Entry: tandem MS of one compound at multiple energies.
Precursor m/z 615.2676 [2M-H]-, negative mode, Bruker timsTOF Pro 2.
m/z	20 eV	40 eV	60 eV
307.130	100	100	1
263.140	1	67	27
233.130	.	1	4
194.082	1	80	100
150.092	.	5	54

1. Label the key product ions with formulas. 307.130 C15H19N2O5-; 263.140 C14H19N2O3-; 150.092 C9H12NO-
2. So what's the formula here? C15H20N2O5
3. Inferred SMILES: CC(C)Cc1cc(C(=O)N2CCOCC2C(=O)O)cc(O)n1
4. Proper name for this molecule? 4-[2-hydroxy-6-(2-methylpropyl)pyridine-4-carbonyl]morpholine-3-carboxylic acid
